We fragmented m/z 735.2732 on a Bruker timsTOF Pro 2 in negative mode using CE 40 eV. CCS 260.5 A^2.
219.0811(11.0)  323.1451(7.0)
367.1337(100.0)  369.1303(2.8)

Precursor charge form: [2M-H]-. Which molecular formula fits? C17H24N2O5S. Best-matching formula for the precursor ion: C34H47N4O10S2-. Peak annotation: 219.0811 C8H15N2O3S-. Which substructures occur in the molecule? carboxylic acid; tertiary amine; sulfonamide; benzene ring; morpholine. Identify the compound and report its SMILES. Cc1cc(C(=O)O)cc(S(=O)(=O)NCC2(N3CCOCC3)CC2)c1C.
